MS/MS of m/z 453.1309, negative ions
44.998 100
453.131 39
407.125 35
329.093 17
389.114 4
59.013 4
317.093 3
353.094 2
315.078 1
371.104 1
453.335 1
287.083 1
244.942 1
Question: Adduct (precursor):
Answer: [M+HCOO]-
Question: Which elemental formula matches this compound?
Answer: C21H25ClO6
Question: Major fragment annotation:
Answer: 407.125 C21H24ClO6-; 389.114 C21H22ClO5-; 329.093 C19H18ClO3-; 59.013 C2H3O2-
Question: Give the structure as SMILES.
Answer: CCOc1ccc(Cc2cc(C3OC(CO)C(O)C(O)C3O)ccc2Cl)cc1
Question: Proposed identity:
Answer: Dapagliflozin
Question: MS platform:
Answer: Orbitrap ID-X
Question: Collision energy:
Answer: stepped or merged NCE 15/20/60
